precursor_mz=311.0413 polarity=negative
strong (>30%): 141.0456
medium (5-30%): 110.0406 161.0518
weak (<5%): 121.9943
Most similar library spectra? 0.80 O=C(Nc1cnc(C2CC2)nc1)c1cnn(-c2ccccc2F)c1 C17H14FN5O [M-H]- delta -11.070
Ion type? [M-H]-
Which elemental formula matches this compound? C15H9FN4OS
MS2 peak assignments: 161.0518 C9H6FN2-; 141.0456 C9H5N2-
Title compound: N-(3-cyanothiophen-2-yl)-1-(2-fluorophenyl)-1H-pyrazole-3-carboxamide
Structural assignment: N#Cc1ccsc1NC(=O)c1ccn(-c2ccccc2F)n1
Instrument: Bruker timsTOF Pro 2
CE: 40 eV
Collision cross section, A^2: 183.6
